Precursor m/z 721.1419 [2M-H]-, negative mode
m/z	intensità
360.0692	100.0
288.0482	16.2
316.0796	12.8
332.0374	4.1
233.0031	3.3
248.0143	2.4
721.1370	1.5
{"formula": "C15H20ClNO5S", "fragments": "332.0374 C13H15ClNO5S-", "groups": "carboxylic acid; sulfonamide; benzene ring; piperidine; aryl chloride", "smiles": "CCOc1cc(C)c(Cl)cc1S(=O)(=O)N1CCC(C(=O)O)CC1", "instrument": "Bruker timsTOF Pro 2", "collision_energy": "stepped 20/40/60 eV", "ccs": "243.6"}
